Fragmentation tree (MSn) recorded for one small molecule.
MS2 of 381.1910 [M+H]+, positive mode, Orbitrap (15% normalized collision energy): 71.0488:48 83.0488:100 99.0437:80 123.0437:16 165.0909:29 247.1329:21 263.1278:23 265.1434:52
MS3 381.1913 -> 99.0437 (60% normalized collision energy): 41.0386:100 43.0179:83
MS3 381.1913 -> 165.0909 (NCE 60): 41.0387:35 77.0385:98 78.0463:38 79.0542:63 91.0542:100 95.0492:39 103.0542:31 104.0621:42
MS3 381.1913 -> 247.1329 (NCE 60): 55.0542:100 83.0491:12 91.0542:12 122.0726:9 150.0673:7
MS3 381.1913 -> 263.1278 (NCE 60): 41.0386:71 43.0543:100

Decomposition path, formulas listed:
C20H29O7+ -(C15H22O5)-> C5H7O2+
C20H29O7+ -(C10H16O5)-> C10H13O2+
C20H29O7+ -(C5H10O4)-> C15H19O3+
C20H29O7+ -(C5H10O3)-> C15H19O4+
State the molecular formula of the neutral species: C20H28O7
Class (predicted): Prenol lipids / Monoterpenoids
Compound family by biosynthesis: Terpenoids / Sesquiterpenoids / Germacrane sesquiterpenoids
Report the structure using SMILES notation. CC=C(C)C(=O)OC1C=C(CO)C(=O)C(OC(=O)C(C)=CCO)C1C(C)C
